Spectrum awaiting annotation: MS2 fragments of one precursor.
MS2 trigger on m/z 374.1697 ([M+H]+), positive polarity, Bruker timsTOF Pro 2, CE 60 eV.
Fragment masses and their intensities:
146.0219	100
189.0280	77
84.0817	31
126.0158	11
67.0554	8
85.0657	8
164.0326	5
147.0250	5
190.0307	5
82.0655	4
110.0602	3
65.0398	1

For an [M+H]+ ion, the uncharged species has mass 374.1697 - 1.0073 = 373.1624 Da.
The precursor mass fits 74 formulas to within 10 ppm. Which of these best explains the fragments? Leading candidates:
C14H23F4N3O4 -0.1 ppm, 98%
C13H24N7O4P -0.8 ppm, 100%
C18H26F2NO3P +1.6 ppm, 100%
C17H22F3N3O3 +2.9 ppm, 100%
C15H19N9O3 +3.6 ppm, 98%
NOTE: C17H22F3N3O3 and C13H24N7O4P tie on coverage -> reporting C17H22F3N3O3 (+2.9 ppm, RDBE 7)
Interpreting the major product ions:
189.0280 C7H4F3N2O+, loss of C10H19NO2
146.0219 C6H3F3N+, loss of C11H20N2O3
85.0657 C5H9O+, loss of C12H14F3N3O2
84.0817 C5H10N+, loss of C12H13F3N2O3; tetrahydropyridinium (piperidine type)
67.0554 C5H7+, loss of C12H16F3N3O3
Verdict: O=C(Nc1cc(C(F)(F)F)ccn1)N1CCC(OCC2CCCO2)CC1 (formula C17H22F3N3O3).
